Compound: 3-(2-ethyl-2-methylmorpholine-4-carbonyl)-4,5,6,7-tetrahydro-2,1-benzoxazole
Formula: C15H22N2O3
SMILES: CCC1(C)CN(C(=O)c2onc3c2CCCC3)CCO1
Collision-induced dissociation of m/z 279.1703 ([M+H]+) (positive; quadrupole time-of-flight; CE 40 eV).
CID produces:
strong (>30%): 150.056
medium (5-30%): 80.014 194.082 122.061 94.066 193.098
weak (<5%): 98.097 112.113
